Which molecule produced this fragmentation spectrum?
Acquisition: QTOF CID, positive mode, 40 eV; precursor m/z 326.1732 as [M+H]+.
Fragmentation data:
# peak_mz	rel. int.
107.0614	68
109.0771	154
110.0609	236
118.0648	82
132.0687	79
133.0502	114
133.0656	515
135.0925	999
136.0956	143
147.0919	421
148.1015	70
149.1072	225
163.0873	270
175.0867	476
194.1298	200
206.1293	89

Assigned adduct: [M+H]+. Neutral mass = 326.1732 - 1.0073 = 325.1659 Da.
10 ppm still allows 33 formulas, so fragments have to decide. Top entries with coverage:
C13H20FN7O2 -1.0 ppm, 100%
C16H19N7O +2.5 ppm, 100%
C14H24N5O2P -2.6 ppm, 100%
C13H23N7OS -7.9 ppm, 100%
Candidate C16H19N7O preferred (+2.5 ppm, RDBE 11); candidates such as C13H20FN7O2 achieve the same coverage only with more heteroatom kinds.
Major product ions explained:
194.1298 C10H16N3O+, loss of C6H4N4
175.0867 C10H11N2O+, loss of C6H9N5
163.0873 C9H11N2O+, loss of C7H9N5
149.1072 C9H13N2+, loss of C7H7N5O
147.0919 C9H11N2+, loss of C7H9N5O
135.0925 C8H11N2+, loss of C8H9N5O
110.0609 C6H8NO+, loss of C10H12N6
Solution: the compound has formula C16H19N7O and SMILES Cc1c(C2C(CNc3nccnc3C#N)CC(=O)N2C)cnn1C.
